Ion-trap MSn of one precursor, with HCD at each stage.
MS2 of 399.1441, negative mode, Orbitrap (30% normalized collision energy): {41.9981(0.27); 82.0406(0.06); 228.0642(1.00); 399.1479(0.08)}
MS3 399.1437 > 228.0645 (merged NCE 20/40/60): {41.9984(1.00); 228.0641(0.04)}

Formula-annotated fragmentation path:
C21H18F3N4O- -(C10H9N3)-> C11H9F3NO-
Q: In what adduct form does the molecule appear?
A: [M-H]-
Q: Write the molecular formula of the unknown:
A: C21H19F3N4O
Q: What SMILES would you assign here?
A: O=C(NC(c1ccccc1)c1n[nH]c(C)n1)C1CC1c1ccc(C(F)(F)F)cc1
